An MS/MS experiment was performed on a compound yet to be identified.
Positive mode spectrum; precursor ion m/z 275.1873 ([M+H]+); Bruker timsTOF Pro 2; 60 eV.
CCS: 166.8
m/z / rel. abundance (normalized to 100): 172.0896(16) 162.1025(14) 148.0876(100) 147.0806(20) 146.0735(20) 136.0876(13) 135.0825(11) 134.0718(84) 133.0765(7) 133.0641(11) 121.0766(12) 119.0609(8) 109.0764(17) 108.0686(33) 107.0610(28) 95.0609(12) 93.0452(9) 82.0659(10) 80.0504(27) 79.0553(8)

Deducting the [M+H]+ adduct from the precursor gives 275.1873 - 1.0073 = 274.1800 Da.
Only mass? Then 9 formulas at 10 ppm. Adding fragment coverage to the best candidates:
C12H23FN4O2 -1.8 ppm, 34%
C15H22N4O +2.4 ppm, 98%
C13H27N2O2P -3.6 ppm, 31%
C8H19FN10 +8.0 ppm, 47%
The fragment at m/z 146.0735 argues against C8H19FN10, since only C15H22N4O gives a fit, namely C8H8N3+.
Selected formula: C15H22N4O (error +2.4 ppm, RDBE 7).
Peak-by-peak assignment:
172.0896 C10H10N3+, loss of C5H13NO
162.1025 C9H12N3+, loss of C6H11NO
148.0876 C8H10N3+, loss of C7H13NO
146.0735 C8H8N3+, loss of C7H15NO
136.0876 C7H10N3+, loss of C8H13NO
134.0718 C7H8N3+, loss of C8H15NO
108.0686 C6H8N2+, loss of C9H15N2O
107.0610 C6H7N2+, loss of C9H16N2O
80.0504 C5H6N+, loss of C10H17N3O
These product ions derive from CN1CCc2ncnc(N3CCC(O)(C4CC4)C3)c2C1, molecular formula C15H22N4O.
